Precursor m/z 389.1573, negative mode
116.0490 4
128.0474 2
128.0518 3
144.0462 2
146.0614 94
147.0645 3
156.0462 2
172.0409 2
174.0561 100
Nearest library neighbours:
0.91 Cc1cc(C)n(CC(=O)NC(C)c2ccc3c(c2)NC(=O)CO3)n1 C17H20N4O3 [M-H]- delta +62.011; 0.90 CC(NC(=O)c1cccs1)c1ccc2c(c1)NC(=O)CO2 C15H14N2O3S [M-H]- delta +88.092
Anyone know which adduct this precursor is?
[M+HCOO]-
Which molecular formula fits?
C16H20N6O3
Annotated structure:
CN(C)C(=O)Cn1cnc(NC(=O)NC2c3ccccc3CC2O)n1
Instrument:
Bruker timsTOF Pro 2
CE:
40 eV
CCS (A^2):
191.6
